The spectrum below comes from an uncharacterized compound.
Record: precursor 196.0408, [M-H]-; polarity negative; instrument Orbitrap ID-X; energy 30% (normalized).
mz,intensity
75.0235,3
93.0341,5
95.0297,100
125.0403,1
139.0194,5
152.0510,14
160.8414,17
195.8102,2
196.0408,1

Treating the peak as [M-H]- leaves a neutral of 196.0408 + 1.0073 = 197.0481 Da.
5 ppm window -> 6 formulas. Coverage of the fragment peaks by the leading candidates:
C4H9ClFN5O +0.6 ppm, 9%
C12H7NO2 +2.0 ppm, 20%
C7H10F3NS -2.7 ppm, 69%
C9H8FNO3 -3.8 ppm, 88%
m/z 152.0510 unexplained by C7H10F3NS; explained by C9H8FNO3 as C8H7FNO-.
Assigned: C9H8FNO3; ppm error -3.8; rings + double bonds 6.
Diagnostic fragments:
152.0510 C8H7FNO-, loss of carbon dioxide (CO2)
95.0297 C6H4F-, loss of C3H3NO3
75.0235 C6H3-, loss of C3H4FNO3
Parts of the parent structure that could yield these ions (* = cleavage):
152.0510 *CNC(=O)c1cccc(F)c1
95.0297 *c1cccc(F)c1
75.0235 *c1cccc(*)c1
Final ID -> O=C(O)CNC(=O)c1cccc(F)c1 | C9H8FNO3
Isomers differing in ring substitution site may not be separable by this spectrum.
